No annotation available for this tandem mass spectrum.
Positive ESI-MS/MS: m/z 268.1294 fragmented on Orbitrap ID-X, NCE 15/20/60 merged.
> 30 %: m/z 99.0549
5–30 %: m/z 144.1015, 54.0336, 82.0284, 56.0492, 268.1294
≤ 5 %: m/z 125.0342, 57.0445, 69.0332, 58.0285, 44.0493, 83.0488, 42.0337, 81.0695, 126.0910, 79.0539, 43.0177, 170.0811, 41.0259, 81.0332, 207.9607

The [M+H]+ assignment implies a neutral mass of 268.1294 - 1.0073 = 267.1221 Da.
Against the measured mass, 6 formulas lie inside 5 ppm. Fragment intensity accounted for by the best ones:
C12H17N3O4 +0.8 ppm, 100%
C10H19F2N3OS +1.6 ppm, 85%
C9H18FN3O5 -3.5 ppm, 88%
C7H18ClN7O2 +4.0 ppm, 88%
Formula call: C12H17N3O4 | +0.8 ppm | RDBE 6
Proposed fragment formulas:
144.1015 C7H14NO2+, loss of C5H4N2O2
125.0342 C5H5N2O2+, loss of C7H13NO2
99.0549 C4H7N2O+, loss of C8H11NO3
82.0284 C4H4NO+, loss of C8H14N2O3
57.0445 C2H5N2+, loss of C10H13NO4
56.0492 C3H6N+, loss of C9H12N2O4
54.0336 C3H4N+, loss of C9H14N2O4
Interpreted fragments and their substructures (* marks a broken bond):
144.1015 *NCC1CC2COCC2O1
125.0342 *C(=O)Nc1cc(C)no1
99.0549 *Nc1cc(C)no1
82.0284 *c1cc(C)no1
Candidate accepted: Cc1cc(NC(=O)NCC2CC3COCC3O2)on1, C12H17N3O4.
